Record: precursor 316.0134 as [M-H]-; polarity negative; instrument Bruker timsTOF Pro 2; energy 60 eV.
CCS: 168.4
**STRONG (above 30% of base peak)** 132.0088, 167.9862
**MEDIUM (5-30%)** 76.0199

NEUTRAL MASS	317.0203
PRECURSOR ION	C14H7ClN3O4-
FORMULA	C14H8ClN3O4
RDBE	12
SMILES	O=c1oc2cc(Cl)ccc2n1Cc1nc(-c2ccco2)no1
